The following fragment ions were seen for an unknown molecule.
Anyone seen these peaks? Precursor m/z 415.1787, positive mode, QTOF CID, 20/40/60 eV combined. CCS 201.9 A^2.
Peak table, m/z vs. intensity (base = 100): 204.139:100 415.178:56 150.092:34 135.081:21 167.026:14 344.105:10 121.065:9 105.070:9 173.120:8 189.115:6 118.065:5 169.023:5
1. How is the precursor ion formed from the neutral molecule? [M+H]+
2. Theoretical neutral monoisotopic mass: 414.1710
3. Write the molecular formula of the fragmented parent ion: C23H28ClN2O3+
4. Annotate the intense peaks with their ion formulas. 344.105 C19H19ClNO3+, 204.139 C13H18NO+, 173.120 C12H15N+, 167.026 C9H8ClO+, 150.092 C9H12NO+, 135.081 C9H11O+, 121.065 C8H9O+, 105.070 C8H9+
5. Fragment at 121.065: C8H9O+
6. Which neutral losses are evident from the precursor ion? C4H9N (pyrrolidine) to 344.105
7. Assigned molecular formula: C23H27ClN2O3
8. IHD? 11
9. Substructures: amide; methoxy; tertiary amine; benzene ring; pyrrolidine; aryl chloride
10. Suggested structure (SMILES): N1(CC(NC(=O)Cc2cc(Cl)cc3c2OCC3)c2ccc(OC)cc2)CCCC1
